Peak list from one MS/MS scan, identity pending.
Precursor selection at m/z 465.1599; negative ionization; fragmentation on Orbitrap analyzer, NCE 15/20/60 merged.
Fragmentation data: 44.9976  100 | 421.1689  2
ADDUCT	[M+HCOO]-
NEUTRAL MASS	420.1620
PRECURSOR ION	C24H25N4O4S-
FORMULA	C23H24N4O2S
RDBE	14
GROUPS	aniline nitrogen; sulfonamide; benzene ring; pyridine
SMILES	Cc1ccccc1CN(c1ccc(C(C)C)cc1)S(=O)(=O)c1cccn2cnnc12
